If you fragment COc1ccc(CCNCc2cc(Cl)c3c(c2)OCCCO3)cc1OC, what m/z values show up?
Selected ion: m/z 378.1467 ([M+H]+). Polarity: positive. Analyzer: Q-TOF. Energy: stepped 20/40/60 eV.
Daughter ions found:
strong (>30%): 197.0374
medium (5-30%): 157.0063 169.0060
weak (<5%): 77.0389 105.0708 115.0551 133.0659 141.0108 361.1220 378.1477
Ion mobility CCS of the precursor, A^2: 187.4
